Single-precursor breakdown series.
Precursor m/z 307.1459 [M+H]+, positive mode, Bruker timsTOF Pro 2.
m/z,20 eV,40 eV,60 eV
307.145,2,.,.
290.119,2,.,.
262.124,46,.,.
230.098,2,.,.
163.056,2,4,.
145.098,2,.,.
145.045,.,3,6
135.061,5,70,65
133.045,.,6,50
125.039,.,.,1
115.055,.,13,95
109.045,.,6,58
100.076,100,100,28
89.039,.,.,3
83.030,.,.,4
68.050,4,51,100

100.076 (C5H10NO+) dominates at low energy and 68.050 (C4H6N+) at high energy.
- Assign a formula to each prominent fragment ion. 262.124 C15H17FNO2+, 135.061 C9H8F+, 133.045 C9H6F+, 115.055 C9H7+, 109.045 C7H6F+, 100.076 C5H10NO+, 68.050 C4H6N+
- Top-ranked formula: C16H19FN2O3
- Deduced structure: O=C(N)C1CC(OC)CN1C(=O)CC=Cc1ccc(F)cc1
